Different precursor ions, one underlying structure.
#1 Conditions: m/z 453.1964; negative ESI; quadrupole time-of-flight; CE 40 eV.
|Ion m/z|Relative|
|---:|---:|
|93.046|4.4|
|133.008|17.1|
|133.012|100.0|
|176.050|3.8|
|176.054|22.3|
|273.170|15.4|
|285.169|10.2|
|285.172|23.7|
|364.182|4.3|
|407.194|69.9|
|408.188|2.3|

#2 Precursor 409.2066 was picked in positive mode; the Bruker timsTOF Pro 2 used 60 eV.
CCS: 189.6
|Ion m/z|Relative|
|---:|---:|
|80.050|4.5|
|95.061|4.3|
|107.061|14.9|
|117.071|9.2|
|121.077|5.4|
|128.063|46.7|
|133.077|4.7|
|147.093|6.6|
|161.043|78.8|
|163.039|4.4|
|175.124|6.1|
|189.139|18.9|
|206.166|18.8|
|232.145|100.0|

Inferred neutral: 408.1982 from 453.1964 as [M+HCOO]-, 408.1993 from 409.2066 as [M+H]+
formula	C23H28N4OS
fragments	from the [M+H]+ precursor, 232.145 C13H18N3O+; 206.166 C12H20N3+; 189.139 C12H17N2+; 161.043 C10H9S+; 107.061 C6H7N2+
smiles	CC(NC(=O)NCCC1CCN(c2ccncc2)CC1)c1cc2ccccc2s1
